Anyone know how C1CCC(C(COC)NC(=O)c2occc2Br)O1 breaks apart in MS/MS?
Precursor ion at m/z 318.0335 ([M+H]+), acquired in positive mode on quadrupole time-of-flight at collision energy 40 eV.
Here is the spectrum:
m/z	Abundance %	Ion
286.008	5	C11H13BrNO3+
213.951	2	C7H5BrNO2+
197.956	5	C7H5BrNO+
189.951	12	C5H5BrNO2+
185.956	4	C6H5BrNO+
172.924	100	C5H2BrO2+
116.934	2	C3H2Br+
97.066	10	C6H9O+
79.056	4	C6H7+
